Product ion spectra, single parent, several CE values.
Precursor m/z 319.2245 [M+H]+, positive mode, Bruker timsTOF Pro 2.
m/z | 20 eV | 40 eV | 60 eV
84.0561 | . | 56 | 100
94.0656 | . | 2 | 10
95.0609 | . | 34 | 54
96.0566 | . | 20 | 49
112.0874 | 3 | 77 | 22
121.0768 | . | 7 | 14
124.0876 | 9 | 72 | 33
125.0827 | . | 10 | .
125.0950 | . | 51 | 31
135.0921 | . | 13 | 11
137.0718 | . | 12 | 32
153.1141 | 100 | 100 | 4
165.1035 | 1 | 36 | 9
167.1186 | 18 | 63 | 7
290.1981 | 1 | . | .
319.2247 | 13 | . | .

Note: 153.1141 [C7H13N4+] is the top peak at low CE, replaced by 84.0561 [C3H6N3+] once the energy is high.
Fragments	167.1186 C9H15N2O+, 165.1035 C9H13N2O+, 153.1141 C7H13N4+, 137.0718 C7H9N2O+, 135.0921 C8H11N2+, 125.0827 C5H9N4+, 124.0876 C6H10N3+, 121.0768 C7H9N2+
Formula	C16H26N6O
Smiles	CCn1nnc(C)c1CNCC1CCCOC1c1cnn(C)c1
